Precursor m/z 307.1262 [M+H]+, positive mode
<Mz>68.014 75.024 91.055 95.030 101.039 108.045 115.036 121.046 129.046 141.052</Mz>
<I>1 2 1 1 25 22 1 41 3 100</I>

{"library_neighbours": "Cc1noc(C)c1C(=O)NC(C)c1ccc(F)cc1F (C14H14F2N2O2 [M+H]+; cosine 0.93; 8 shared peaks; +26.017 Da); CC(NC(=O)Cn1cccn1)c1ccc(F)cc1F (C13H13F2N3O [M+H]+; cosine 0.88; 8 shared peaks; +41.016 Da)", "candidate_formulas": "C16H16F2N2O2 (+3.1 ppm), C10H18N4O7 (+4.5 ppm), C13H23ClN2O2S (+6.7 ppm); 39 CHNOPSFCl formulas within 10 ppm", "formula": "C16H16F2N2O2", "fragments": "141.052 C8H7F2+", "smiles": "Cc1onc(C2CC2)c1C(=O)NC(C)c1ccc(F)cc1F", "instrument": "Bruker timsTOF Pro 2", "collision_energy": "40 eV", "ccs": "167.6"}
